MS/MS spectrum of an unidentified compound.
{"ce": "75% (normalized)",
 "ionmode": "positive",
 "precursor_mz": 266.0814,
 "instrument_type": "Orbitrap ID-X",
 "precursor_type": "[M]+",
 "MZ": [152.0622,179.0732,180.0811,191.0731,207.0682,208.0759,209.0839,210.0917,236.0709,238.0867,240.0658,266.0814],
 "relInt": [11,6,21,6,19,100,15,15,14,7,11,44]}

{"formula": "C16H12NO3+", "smiles": "Oc1cc2c3c(c1)c1cc4c(cc1c[n+]3CC2)OCO4", "name": "Ungeremine"}
